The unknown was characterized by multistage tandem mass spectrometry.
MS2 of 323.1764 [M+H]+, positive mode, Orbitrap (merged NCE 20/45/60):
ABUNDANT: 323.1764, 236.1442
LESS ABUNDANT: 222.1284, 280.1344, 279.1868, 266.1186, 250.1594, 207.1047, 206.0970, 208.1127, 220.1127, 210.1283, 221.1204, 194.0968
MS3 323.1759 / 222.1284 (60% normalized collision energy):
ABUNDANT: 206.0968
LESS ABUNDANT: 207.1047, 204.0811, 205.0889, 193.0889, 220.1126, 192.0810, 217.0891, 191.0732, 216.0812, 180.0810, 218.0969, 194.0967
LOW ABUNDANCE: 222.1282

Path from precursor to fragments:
C20H23N2O2+, minus C4H7NO2 gives C16H16N+
formula	C20H22N2O2
smiles	CCC12C=C(C(=O)O)n3c4c(c5ccccc53)CCN(CCC1)C42
name	Apovincaminic acid
